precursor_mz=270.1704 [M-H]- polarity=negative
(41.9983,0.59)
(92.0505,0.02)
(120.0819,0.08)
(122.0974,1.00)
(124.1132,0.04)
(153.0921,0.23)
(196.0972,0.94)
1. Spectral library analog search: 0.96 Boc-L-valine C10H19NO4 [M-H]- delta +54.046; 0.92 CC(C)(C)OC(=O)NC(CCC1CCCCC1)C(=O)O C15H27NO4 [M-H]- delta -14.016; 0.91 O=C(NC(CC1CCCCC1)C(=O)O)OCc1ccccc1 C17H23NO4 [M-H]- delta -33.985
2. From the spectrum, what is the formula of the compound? C14H25NO4
3. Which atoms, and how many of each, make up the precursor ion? C14H24NO4-
4. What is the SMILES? CC(C)(C)OC(=O)NC(CC1CCCCC1)C(=O)O
5. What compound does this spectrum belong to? Boc-dl-cha-oh
6. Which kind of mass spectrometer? Orbitrap ID-X, MSn scans merged into one pseudo-MS2
7. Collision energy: merged NCE 15/20/40/60
